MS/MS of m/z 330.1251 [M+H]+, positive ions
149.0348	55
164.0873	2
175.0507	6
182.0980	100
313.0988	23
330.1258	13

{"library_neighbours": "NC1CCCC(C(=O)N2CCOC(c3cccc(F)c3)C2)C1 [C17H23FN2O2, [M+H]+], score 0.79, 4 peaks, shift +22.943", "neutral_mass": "329.1176", "formula": "C17H16FN3O3", "rdbe": "11", "smiles": "C1(c2ccccc2F)CN(C(=O)c2cccnc2C(N)=O)CCO1", "instrument": "Bruker timsTOF Pro 2", "collision_energy": "20 eV", "ccs": "171.9"}
